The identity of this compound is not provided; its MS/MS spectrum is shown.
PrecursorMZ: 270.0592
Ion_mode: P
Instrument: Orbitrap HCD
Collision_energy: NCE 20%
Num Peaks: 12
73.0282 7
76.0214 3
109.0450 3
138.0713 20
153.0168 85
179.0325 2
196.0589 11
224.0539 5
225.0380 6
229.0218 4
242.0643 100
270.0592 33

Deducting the [M+H]+ adduct from the precursor gives 270.0592 - 1.0073 = 269.0519 Da.
Within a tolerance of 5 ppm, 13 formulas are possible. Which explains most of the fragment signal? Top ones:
C12H12FNO3S -1.0 ppm, 98%
C10H6F3N5O -1.9 ppm, 44%
C6H13FN5O2PS +2.8 ppm, 53%
C9H10F3NO5 +3.0 ppm, 12%
C12H10ClF2N3 -4.5 ppm, 11%
Consensus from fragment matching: C12H12FNO3S (-1.0 ppm error, RDBE 7).
What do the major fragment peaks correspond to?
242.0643 C11H13FNO2S+, loss of carbon monoxide (CO)
225.0380 C11H10FO2S+, loss of formamide (or NH3 + CO) (CH3NO)
224.0539 C11H11FNOS+, loss of formic acid (or H2O + CO) (CH2O2)
196.0589 C10H11FNS+, loss of C2H2O3
153.0168 C8H6FS+, loss of C4H7NO3
138.0713 C8H9FN+, loss of C4H4O3S
73.0282 C3H5O2+, loss of C9H8FNOS
Annotation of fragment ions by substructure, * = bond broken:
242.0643 *NC(CSC(*)Cc1ccc(F)cc1)C(=O)O
225.0380 *C(Cc1ccc(F)cc1)SCC(*)C(=O)O
224.0539 *C1CSC(Cc2ccc(F)cc2)C(=O)N1
153.0168 *SC(*)Cc1ccc(F)cc1
Best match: O=C(O)C1CSC(Cc2ccc(F)cc2)C(=O)N1 [C12H12FNO3S]
